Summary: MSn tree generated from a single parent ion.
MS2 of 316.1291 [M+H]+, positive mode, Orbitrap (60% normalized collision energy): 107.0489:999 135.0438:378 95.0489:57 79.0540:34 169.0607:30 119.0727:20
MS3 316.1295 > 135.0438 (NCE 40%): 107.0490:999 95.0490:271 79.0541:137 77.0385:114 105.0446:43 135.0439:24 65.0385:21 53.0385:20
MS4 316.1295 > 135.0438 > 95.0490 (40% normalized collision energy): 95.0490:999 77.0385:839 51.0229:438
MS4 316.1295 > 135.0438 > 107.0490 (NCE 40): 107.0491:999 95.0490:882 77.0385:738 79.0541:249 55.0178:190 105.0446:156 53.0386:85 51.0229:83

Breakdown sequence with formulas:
C16H18N3O4+ -(C8H11N3O2)-> C8H7O2+ -(C2O)-> C6H7O+
C16H18N3O4+ -(C8H11N3O2)-> C8H7O2+ -(CO)-> C7H7O+
formula: C16H17N3O4
smiles: Cc1n[nH]c(=O)c(C(=O)N(C)Cc2ccc(C(=O)O)cc2)c1C
